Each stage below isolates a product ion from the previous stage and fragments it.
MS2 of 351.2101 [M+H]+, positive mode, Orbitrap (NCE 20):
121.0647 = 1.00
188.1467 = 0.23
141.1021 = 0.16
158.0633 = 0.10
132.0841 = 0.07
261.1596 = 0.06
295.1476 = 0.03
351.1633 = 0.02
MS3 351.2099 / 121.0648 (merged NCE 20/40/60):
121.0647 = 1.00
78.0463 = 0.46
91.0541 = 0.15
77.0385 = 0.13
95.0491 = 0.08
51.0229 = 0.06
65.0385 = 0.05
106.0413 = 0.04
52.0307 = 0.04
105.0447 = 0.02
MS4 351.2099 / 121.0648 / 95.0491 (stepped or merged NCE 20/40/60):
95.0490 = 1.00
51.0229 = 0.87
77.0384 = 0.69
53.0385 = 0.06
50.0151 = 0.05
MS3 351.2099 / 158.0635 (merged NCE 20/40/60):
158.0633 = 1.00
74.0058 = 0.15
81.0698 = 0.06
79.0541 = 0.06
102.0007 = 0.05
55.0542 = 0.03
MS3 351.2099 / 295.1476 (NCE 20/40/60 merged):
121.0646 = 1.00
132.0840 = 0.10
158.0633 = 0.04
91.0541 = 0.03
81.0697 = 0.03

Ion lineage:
C19H31N2O2S+, minus C11H22N2OS gives C8H9O+, minus C2H2 gives C6H7O+
C19H31N2O2S+, minus C12H19NO gives C7H12NOS+
C19H31N2O2S+, minus C4H8 gives C15H23N2O2S+
What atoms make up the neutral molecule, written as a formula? C19H30N2O2S. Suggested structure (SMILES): N1(C(=O)NCc2ccc(OC)cc2)CCCCC1CSC(C)(C)C.
